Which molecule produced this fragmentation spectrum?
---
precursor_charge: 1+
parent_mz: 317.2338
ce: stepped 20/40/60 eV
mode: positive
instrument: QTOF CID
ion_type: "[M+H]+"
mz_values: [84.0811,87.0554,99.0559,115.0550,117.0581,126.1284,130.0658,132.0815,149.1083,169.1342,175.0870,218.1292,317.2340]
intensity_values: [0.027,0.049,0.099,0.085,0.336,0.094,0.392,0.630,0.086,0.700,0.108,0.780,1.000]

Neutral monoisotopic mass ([M+H]+): 317.2338 - 1.0073 = 316.2265 Da
For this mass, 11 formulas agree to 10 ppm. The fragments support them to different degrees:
C18H28N4O +0.7 ppm, 100%
C15H29FN4O2 -2.9 ppm, 39%
C11H25FN10 +5.5 ppm, 63%
Selected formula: C18H28N4O (error +0.7 ppm, RDBE 7).
Interpretation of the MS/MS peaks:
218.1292 C12H16N3O+, loss of C6H13N
175.0870 C10H11N2O+, loss of C8H18N2
169.1342 C9H17N2O+, loss of C9H12N2
132.0815 C9H10N+, loss of C9H19N3O
130.0658 C9H8N+, loss of C9H21N3O
117.0581 C8H7N+, loss of C10H22N3O
99.0559 C4H7N2O+, loss of C14H22N2
It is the C18H28N4O compound drawn as CC1CCN(CCNC(=O)N2CCCC2c2cccnc2)CC1.
